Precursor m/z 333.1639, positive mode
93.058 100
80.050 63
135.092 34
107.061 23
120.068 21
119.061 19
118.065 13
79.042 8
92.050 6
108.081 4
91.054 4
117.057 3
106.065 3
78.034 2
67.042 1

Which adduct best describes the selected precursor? [M+H]+
Formulas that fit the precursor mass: C18H24N2O2S (+2.3 ppm), C16H26FO4P (+4.1 ppm), C14H24N2O7 (-5.2 ppm), C10H20F4N6O2 (-5.3 ppm), C23H24S (-9.8 ppm); 53 CHNOPSFCl formulas within 10 ppm
Proposed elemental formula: C18H24N2O2S
Double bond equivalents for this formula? 8
Structure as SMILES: CCN(Cc1ccncc1)S(=O)(=O)c1ccc(C(C)(C)C)cc1
Which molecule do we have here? 4-tert-butyl-N-ethyl-N-[(pyridin-4-yl)methyl]benzene-1-sulfonamide
Instrument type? Bruker timsTOF Pro 2
Which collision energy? 60 eV
CCS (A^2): 191.0
